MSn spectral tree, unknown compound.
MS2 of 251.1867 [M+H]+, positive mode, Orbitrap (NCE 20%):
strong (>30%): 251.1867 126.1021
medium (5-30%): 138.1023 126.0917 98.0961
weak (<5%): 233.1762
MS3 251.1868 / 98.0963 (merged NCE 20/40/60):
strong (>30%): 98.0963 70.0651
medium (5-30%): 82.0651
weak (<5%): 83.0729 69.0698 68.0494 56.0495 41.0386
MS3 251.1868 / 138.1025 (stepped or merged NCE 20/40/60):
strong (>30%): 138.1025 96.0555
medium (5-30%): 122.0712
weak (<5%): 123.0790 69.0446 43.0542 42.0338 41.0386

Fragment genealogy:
C13H23N4O+, minus C7H11N3O gives C6H12N+
C13H23N4O+, minus C6H11NO gives C7H12N3+
1. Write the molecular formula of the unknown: C13H22N4O
2. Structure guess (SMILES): CC(C)c1cc(NC(=O)C2(C)CCCNC2)n[nH]1
